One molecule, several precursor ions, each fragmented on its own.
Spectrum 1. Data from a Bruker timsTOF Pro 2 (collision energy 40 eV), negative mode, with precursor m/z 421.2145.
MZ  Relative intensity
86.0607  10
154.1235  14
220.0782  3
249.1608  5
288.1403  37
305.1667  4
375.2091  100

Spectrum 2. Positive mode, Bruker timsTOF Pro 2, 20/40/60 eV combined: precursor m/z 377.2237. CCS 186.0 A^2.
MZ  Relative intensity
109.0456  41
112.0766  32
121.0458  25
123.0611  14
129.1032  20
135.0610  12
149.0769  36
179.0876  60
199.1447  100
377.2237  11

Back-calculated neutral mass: 376.2163 from 421.2145 as [M+HCOO]-; 376.2164 from 377.2237 as [M+H]+.
Question: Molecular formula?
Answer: C21H29FN2O3
Question: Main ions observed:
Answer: from the [M+HCOO]- precursor, 375.2091 C21H28FN2O3-, 288.1403 C17H19FNO2-, 249.1608 C14H21N2O2-, 154.1235 C9H16NO-, 86.0607 C4H8NO-
Question: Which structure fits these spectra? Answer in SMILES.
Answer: CC(C)C(=O)N1CCC(C(=O)NC2(c3ccc(F)cc3)CCOCC2)CC1
